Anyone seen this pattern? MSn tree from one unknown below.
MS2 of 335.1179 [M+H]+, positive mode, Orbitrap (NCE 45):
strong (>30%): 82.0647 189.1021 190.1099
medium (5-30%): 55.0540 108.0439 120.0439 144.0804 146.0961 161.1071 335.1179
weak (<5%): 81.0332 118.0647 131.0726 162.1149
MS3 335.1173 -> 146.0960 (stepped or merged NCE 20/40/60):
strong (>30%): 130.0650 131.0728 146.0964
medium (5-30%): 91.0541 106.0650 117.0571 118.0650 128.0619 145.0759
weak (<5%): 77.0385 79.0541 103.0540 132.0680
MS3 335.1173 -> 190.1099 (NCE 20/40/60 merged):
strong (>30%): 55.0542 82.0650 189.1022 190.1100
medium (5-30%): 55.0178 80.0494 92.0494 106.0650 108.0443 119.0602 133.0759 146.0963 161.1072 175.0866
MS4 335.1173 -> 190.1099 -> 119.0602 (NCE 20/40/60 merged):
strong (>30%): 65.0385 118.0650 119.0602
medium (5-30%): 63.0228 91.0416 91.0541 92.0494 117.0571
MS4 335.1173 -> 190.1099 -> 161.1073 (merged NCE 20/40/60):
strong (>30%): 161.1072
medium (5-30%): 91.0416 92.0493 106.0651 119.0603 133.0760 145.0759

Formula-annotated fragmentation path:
C15H19N4O3S+ -(C5H7N3O3S)-> C10H12N+
C15H19N4O3S+ -(C4H5N2O2S)-> C11H14N2O+ -(C4H7O)-> C7H7N2+
C15H19N4O3S+ -(C4H5N2O2S)-> C11H14N2O+ -(CHO)-> C10H13N2+
1. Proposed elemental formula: C15H18N4O3S
2. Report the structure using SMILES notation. c1(S(=O)(=O)Nc2ccc(N3CCCCC3=O)cc2)cnn(C)c1
